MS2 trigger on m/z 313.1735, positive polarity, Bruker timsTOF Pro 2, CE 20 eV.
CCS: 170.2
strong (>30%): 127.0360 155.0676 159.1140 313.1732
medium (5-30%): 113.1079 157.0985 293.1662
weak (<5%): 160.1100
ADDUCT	[M+H]+
PRECURSOR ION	C16H23F2N2O2+
FORMULA	C16H22F2N2O2
SMILES	CCC(c1ccc(F)cc1F)N1CCN(C(C)C(=O)O)CC1
